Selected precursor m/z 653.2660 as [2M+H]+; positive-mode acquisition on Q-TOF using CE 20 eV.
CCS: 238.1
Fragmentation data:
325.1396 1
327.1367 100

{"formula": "C16H15FN6O", "fragments": "327.1367 C16H16FN6O+"}
